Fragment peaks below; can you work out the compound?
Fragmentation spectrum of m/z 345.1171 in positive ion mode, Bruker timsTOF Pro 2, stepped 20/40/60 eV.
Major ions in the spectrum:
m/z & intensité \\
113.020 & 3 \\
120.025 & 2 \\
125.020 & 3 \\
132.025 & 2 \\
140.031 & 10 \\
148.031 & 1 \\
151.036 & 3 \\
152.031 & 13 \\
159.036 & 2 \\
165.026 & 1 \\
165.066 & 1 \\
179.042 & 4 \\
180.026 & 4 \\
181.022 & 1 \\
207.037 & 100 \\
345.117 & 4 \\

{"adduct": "[M+H]+", "neutral_mass": "344.1085", "formula": "C17H14F2N4O2", "smiles": "c1(N(C)C(=O)c2cnn(-c3ccc(F)cc3F)c2)cccnc1OC"}
